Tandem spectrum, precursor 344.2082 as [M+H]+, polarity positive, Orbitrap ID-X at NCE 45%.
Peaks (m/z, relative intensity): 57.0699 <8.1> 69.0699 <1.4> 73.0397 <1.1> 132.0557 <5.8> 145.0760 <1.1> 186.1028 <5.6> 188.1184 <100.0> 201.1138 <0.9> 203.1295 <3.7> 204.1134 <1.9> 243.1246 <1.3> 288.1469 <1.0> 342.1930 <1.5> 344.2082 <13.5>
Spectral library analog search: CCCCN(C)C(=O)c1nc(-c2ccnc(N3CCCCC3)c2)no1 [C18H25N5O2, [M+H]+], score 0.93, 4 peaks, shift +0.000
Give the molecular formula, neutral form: C18H25N5O2
Which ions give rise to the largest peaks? 203.1295 C11H15N4+; 132.0557 C7H6N3+; 57.0699 C4H9+
What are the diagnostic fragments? 57.0699 = butyl cation
Resolved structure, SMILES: CC(C)(C)C(=O)NCc1nc(-c2ccc(N3CCCCC3)nc2)no1
